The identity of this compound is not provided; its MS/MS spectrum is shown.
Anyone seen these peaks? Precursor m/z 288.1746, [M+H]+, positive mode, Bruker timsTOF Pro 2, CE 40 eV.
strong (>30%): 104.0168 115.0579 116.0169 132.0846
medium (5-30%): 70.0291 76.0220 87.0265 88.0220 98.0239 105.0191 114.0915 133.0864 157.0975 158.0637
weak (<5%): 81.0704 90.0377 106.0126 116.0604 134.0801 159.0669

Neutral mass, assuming [M+H]+: 288.1746 - 1.0073 = 287.1673 Da.
Searched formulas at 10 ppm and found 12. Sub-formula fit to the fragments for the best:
C13H25N3O2S +2.0 ppm, 93%
C15H26ClNO2 +7.4 ppm, 10%
C14H26NO3P +8.0 ppm, 12%
C13H22FN3O3 +9.8 ppm, 17%
m/z 104.0168 fits C3H6NOS+ from C13H25N3O2S but has no sub-formula in C13H22FN3O3.
Fragment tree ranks C13H25N3O2S first (+2.0 ppm, RDBE 3).
Formulas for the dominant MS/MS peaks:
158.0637 C7H12NOS+, loss of C6H14N2O
157.0975 C7H13N2O2+, loss of C6H13NS
132.0846 C6H14NS+, loss of C7H12N2O2
116.0169 C4H6NOS+, loss of C9H20N2O
115.0579 C6H11S+, loss of C7H15N3O2
114.0915 C6H12NO+, loss of C7H14N2OS
104.0168 C3H6NOS+, loss of C10H20N2O
Output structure N(CCC(=O)NCCC)C(=O)N1CCSCCC1C, formula C13H25N3O2S.
